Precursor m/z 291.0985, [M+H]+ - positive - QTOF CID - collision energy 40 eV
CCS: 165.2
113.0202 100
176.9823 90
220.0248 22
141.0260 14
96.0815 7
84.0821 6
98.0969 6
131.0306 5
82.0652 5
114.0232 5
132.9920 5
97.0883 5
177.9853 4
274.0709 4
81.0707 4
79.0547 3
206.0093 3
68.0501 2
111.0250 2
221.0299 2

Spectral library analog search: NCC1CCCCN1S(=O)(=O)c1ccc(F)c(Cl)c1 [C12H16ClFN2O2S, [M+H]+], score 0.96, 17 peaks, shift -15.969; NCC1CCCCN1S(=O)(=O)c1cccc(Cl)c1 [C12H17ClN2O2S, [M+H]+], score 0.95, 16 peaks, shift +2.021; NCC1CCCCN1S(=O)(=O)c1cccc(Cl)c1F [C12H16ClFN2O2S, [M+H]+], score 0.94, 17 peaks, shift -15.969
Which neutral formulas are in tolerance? C9H17F3N2O3S (+0.1 ppm), C12H16F2N2O2S (+4.0 ppm), C8H16F2N2O7 (-4.6 ppm); 45 CHNOPSFCl formulas within 10 ppm
What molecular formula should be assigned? C12H16F2N2O2S
Name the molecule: 1-[1-(3,5-difluorobenzenesulfonyl)piperidin-2-yl]methanamine
Write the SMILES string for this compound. NCC1CCCCN1S(=O)(=O)c1cc(F)cc(F)c1
